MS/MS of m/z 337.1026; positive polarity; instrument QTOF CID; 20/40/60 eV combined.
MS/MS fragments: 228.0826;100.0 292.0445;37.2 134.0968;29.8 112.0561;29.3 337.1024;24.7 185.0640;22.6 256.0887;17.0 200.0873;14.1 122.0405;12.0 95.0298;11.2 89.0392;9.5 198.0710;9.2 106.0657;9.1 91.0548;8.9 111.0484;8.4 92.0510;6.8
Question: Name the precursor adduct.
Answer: [M+H]+
Question: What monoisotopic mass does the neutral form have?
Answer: 336.0944
Question: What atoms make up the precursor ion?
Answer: C16H18FN2O3S+
Question: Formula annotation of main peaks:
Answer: 292.0445 C14H11FNO3S+, 228.0826 C14H11FNO+, 200.0873 C13H11FN+, 198.0710 C13H9FN+, 122.0405 C7H5FN+, 112.0561 C6H7FN+, 106.0657 C7H8N+, 95.0298 C6H4F+
Question: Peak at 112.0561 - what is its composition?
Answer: C6H7FN+
Question: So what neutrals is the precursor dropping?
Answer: C2H7N (dimethylamine or ethylamine) to 292.0445
Question: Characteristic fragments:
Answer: 91.0548 = benzyl/tropylium
Question: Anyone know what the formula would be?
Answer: C16H17FN2O3S
Question: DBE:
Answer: 9
Question: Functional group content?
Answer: amide; sulfonamide; benzene ring; aryl fluoride
Question: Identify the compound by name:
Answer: 2-[4-(ethylsulfamoyl)phenyl]-N-(3-fluorophenyl)acetamide
Question: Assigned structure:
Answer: O=S(=O)(NCC)c1ccc(CC(=O)Nc2cccc(F)c2)cc1
